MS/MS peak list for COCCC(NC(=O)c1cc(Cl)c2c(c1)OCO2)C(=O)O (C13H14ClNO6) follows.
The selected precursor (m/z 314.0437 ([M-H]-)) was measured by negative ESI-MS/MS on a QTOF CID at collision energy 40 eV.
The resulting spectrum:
strong (>30%): 124.9804 [C6H2ClO-]
medium (5-30%): 89.0028 [C6HO-] 144.0450 154.9893 [C7H4ClO2-] 176.0719
weak (<5%): 204.0655 [C11H10NO3-]
CCS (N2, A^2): 176.2
